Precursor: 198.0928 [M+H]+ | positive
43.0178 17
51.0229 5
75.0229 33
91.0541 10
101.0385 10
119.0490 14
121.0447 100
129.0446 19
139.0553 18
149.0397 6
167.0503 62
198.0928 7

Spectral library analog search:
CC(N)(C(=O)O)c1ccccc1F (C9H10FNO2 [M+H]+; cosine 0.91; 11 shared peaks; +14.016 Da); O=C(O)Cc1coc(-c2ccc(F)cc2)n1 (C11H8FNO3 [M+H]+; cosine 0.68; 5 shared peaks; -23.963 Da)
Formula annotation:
C10H12FNO2
Best-matching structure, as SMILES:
CNC(C)(C(=O)O)c1ccc(F)cc1
Which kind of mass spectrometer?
Orbitrap ID-X, MSn scans merged into one pseudo-MS2
Collision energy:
NCE 15/20/40/60 merged
